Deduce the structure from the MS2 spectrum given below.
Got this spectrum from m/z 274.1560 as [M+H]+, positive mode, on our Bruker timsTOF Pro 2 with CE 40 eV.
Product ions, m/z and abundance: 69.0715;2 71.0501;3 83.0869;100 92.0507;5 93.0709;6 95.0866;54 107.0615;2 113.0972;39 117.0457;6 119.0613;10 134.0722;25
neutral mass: 273.1477
precursor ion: C15H20N3O2+
fragments: 134.0722 C7H8N3+, 119.0613 C7H7N2+, 113.0972 C7H13O+, 95.0866 C7H11+, 83.0869 C6H11+
formula: C15H19N3O2
rdbe: 8
groups: pyridine
smiles: Cc1cccnc1-c1noc(C2OCCC2C(C)C)n1
name: 3-methyl-2-{5-[(2S,3S)-3-(propan-2-yl)oxolan-2-yl]-1,2,4-oxadiazol-3-yl}pyridine
